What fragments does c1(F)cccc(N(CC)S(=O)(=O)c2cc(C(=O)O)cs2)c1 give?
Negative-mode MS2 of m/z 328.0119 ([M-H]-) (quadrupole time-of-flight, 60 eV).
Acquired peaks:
#mass|Relative intensity|annotation
110.042|100|C6H5FN-
136.057|64|C8H7FN-
138.073|61|C8H9FN-
95.031|35|C6H4F-
122.041|11|C7H5FN-
109.047|2|C7H6F-
CCS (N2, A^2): 172.5
